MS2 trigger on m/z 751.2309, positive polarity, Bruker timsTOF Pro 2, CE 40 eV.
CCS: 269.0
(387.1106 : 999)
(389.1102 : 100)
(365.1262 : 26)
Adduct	[2M+Na]+
Neutral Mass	364.1205
Formula	C16H20N4O4S
Rdbe	9
